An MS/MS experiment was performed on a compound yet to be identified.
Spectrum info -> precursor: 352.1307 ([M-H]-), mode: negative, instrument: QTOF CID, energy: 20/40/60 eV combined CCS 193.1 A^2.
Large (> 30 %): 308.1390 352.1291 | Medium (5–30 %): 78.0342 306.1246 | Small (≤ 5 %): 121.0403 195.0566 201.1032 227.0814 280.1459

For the [M-H]- case the neutral comes to 352.1307 + 1.0073 = 353.1380 Da.
Accurate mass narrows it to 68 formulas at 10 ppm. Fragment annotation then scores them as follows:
C19H19N3O4 +1.2 ppm, 100%
C16H20FN3O5 -2.0 ppm, 100%
C11H23N5O6S +3.0 ppm, 100%
C13H20N7O3P +4.1 ppm, 100%
Coverage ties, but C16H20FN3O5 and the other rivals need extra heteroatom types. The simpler C19H19N3O4 is right (+1.2 ppm; RDBE 12).
Candidate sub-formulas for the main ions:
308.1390 C18H18N3O2-, loss of carbon dioxide (CO2)
306.1246 C18H16N3O2-, loss of formic acid (or H2O + CO) (CH2O2)
201.1032 C12H13N2O-, loss of C7H5NO3
121.0403 C6H5N2O-, loss of C13H13NO3
78.0342 C5H4N-, loss of C14H14N2O4
Q: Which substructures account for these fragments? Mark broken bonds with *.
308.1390 *C1CCCCN1C(=O)c1cccc(NC(=O)c2cccnc2)c1
306.1246 *C1CCCCN1C(=O)c1cccc(NC(=O)c2cccnc2)c1
201.1032 *Nc1cccc(C(=O)N2CCCCC2*)c1
121.0403 *NC(=O)c1cccnc1
What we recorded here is (2S)-1-[3-(pyridine-3-amido)benzoyl]piperidine-2-carboxylic acid, with formula C19H19N3O4 and SMILES C(=O)(Nc1cccc(C(=O)N2CCCCC2C(=O)O)c1)c1cccnc1.
